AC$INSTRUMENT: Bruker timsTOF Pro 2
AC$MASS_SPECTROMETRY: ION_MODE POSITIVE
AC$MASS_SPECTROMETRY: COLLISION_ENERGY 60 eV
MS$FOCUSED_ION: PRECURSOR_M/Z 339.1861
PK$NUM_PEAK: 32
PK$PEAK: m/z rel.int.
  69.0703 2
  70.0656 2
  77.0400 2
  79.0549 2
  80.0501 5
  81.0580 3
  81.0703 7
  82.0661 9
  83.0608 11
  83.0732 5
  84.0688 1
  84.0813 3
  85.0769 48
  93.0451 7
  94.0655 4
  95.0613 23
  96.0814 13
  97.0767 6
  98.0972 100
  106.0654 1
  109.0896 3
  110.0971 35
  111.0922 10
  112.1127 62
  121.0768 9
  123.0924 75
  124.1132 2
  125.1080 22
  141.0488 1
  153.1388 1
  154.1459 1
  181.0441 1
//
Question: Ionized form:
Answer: [M+H]+
Question: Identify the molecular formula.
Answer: C16H26N4O2S
Question: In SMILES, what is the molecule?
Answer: S(=O)(=O)(c1c2c(nn1C)CCC2)N1CCN(C2CCCC2)CC1
